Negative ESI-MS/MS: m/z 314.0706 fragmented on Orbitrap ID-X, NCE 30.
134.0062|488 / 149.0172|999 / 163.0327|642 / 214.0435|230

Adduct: [M-H]-
Formula: C14H13N5O2S
Fragments: 163.0327 C8H7N2S-; 149.0172 C7H5N2S-; 134.0062 C7H4NS-
Smiles: O=C(O)c1cn(C2CCN(c3nc4ccccc4s3)C2)nn1
